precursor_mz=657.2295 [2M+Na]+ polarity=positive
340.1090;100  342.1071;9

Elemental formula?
C16H19N3O2S
Fragment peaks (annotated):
340.1090 C16H19N3NaO2S+
What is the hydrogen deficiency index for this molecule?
9
Instrument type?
Bruker timsTOF Pro 2
Energy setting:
20/40/60 eV combined
Collision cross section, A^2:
249.0
